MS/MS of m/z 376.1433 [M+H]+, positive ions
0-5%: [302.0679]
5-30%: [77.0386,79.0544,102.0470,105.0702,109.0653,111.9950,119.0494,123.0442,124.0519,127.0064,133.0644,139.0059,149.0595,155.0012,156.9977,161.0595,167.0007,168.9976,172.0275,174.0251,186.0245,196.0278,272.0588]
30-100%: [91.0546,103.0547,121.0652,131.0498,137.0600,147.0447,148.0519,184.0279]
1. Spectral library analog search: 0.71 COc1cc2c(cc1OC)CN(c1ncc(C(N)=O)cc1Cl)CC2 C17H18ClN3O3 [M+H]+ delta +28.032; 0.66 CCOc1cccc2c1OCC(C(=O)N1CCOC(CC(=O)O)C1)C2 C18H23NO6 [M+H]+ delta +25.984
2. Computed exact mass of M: 375.1350
3. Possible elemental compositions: C16H25NO7S (+2.3 ppm), C19H22ClN3O3 (+2.8 ppm), C13H27Cl2N3O5 (+8.7 ppm); 98 CHNOPSFCl formulas within 10 ppm
4. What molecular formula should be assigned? C19H22ClN3O3
5. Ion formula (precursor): C19H23ClN3O3+
6. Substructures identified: amide; benzene ring; pyridine; aryl chloride
7. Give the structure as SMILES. CCOc1cc2c(cc1OCC)CN(c1ncc(C(N)=O)cc1Cl)CC2
8. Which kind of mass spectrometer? Bruker timsTOF Pro 2
9. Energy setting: 60 eV
10. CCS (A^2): 194.8
